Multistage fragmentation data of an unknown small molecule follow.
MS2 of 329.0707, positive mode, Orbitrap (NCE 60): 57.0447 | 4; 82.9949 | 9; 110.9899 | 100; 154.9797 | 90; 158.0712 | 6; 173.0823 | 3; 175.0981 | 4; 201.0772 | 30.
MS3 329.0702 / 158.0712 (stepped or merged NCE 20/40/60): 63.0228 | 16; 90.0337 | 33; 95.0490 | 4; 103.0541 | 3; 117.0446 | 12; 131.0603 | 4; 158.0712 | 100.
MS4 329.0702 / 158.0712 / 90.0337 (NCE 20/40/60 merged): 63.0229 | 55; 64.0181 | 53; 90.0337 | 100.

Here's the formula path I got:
C15H13N4O3S+, minus C6H5NO3S gives C9H8N3+, minus C3H4N2 gives C6H4N+
{"adduct": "[M+H]+", "formula": "C15H12N4O3S", "smiles": "Cc1nc(-c2cccc(NC(=O)c3ccc(C(=O)O)s3)c2)n[nH]1"}
